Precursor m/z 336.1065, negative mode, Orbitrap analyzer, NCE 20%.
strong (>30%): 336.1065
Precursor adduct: [M-H]-. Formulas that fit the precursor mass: C20H19NO2S (+0.4 ppm), C12H21ClFN5OS (-0.5 ppm), C12H23N3O4S2 (+2.3 ppm), C8H19F3N5O4P (+3.3 ppm); 31 CHNOPSFCl formulas within 5 ppm. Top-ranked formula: C20H19NO2S.
